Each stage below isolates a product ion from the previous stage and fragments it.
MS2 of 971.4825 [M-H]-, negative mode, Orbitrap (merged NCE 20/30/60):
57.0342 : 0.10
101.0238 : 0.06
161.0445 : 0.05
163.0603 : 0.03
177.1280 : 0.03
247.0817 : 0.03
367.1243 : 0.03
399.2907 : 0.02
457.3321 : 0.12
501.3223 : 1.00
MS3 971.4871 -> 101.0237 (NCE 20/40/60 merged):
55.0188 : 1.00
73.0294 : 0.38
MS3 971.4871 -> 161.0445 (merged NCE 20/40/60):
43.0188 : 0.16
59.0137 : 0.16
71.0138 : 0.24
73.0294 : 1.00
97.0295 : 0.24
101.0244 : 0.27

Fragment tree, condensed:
C48H75O20- -(C44H70O17)-> C4H5O3-
C48H75O20- -(C42H66O15)-> C6H9O5-
Q: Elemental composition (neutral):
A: C48H76O20
Q: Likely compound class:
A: Lipids and lipid-like molecules / Steroids and steroid derivatives
Q: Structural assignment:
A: OC1C(OC(=O)C23CCC(C(=C)C)C2C2CC(O)C4C5(C)C(CC(=O)O)OC(C)(C)C5CCC4(C)C2(C)CC3)OC(COC2OC(CO)C(OC3OC(C)C(O)C(O)C3O)C(O)C2O)C(O)C1O
Q: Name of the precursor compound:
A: Isochiisanoside
